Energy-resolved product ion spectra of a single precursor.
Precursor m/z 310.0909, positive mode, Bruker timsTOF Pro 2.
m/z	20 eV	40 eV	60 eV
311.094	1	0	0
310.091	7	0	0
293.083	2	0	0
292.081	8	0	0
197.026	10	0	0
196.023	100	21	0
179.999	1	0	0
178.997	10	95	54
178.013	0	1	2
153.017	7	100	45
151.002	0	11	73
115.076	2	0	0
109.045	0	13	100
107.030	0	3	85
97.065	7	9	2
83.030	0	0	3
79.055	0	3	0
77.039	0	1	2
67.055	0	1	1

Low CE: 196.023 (C9H7FNOS+) most intense. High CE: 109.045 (C7H6F+) most intense.
- Ion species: [M+H]+
- Molecular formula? C15H16FNO3S
- Resolved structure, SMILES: O=C(NC1(CO)CCOCC1)c1cc2cc(F)ccc2s1
